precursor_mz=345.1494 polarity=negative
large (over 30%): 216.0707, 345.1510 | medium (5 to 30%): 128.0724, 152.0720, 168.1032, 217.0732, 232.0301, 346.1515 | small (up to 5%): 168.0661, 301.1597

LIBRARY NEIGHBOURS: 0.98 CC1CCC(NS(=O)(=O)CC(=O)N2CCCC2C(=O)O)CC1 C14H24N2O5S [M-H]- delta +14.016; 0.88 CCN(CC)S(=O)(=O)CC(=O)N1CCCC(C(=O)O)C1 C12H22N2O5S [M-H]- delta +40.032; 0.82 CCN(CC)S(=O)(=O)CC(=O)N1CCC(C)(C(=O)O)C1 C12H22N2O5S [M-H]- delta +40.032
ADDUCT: [M-H]-
FORMULA: C15H26N2O5S
FRAGMENTS: 232.0301 C8H10NO5S-, 216.0707 C9H14NO3S-, 168.0661 C8H10NO3-, 152.0720 C8H10NO2-, 128.0724 C6H10NO2-
GROUPS: carboxylic acid; amide; sulfonamide; piperidine
SMILES: CC1CCC(NS(=O)(=O)CC(=O)N2CCCCC2C(=O)O)CC1
INSTRUMENT: Bruker timsTOF Pro 2
COLLISION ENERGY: 20 eV
CCS: 179.8
